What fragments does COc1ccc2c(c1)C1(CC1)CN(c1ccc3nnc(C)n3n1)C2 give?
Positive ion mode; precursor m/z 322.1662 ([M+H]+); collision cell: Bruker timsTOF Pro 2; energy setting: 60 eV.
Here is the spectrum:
dominant (over 30%): 115.055 [C9H7+] 128.063 [C10H8+] 129.069 [C10H9+] 130.067 [C9H8N+] 135.067 [C6H7N4+] 144.082 [C10H10N+] 156.079 162.078 [C7H8N5+] 172.077 [C11H10NO+]
Ion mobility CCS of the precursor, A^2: 181.0
